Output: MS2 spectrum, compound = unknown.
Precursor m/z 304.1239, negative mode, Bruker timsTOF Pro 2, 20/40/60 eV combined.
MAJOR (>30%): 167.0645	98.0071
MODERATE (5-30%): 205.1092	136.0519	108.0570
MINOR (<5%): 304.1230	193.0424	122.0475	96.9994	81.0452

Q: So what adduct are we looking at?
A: [M-H]-
Q: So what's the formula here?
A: C14H19N5OS
Q: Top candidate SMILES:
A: n1(C)nccc1CNC(=O)NC(c1nc(C)cs1)C1CC1
